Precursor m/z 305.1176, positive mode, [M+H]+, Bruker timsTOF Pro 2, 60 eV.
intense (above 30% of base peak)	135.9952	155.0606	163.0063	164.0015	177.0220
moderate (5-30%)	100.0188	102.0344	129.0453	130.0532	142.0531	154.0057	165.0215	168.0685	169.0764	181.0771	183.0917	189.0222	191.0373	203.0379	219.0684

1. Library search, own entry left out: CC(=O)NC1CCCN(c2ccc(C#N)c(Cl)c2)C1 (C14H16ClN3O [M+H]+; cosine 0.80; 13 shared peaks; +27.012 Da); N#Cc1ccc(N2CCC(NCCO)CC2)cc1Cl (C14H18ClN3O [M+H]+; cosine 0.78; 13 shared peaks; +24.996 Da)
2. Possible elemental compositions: C11H18FN4O3P (+0.9 ppm), C8H19F2N4O4P (-2.9 ppm), C15H17ClN4O (+4.1 ppm); 50 CHNOPSFCl formulas within 10 ppm
3. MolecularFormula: C15H17ClN4O
4. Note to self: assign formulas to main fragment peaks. 183.0917 C12H11N2+, 177.0220 C9H6ClN2+, 165.0215 C8H6ClN2+, 163.0063 C8H4ClN2+, 155.0606 C10H7N2+, 142.0531 C9H6N2+, 135.9952 C7H3ClN+, 100.0188 C7H2N+
5. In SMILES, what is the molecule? N#Cc1ccc(N2CCCC(N3CCNC3=O)C2)cc1Cl
